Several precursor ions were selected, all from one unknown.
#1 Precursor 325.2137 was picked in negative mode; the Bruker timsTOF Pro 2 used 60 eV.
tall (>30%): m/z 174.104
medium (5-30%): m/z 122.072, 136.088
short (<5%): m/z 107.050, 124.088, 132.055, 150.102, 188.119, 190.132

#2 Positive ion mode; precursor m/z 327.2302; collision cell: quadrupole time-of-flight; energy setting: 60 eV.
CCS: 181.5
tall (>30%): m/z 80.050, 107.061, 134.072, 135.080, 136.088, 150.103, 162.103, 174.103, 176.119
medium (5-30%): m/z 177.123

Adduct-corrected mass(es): 326.2210 from 325.2137 as [M-H]-; 326.2229 from 327.2302 as [M+H]+.
- Formula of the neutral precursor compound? C18H26N6
- Dominant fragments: from the [M-H]- precursor, 174.104 C10H12N3-; 150.102 C8H12N3-; 136.088 C7H10N3-; 124.088 C6H10N3-; 122.072 C6H8N3-
- 2D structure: Cc1cnc(C)c(N2CC(c3nc(C(C)C)n[nH]3)C(C3CC3)C2)n1
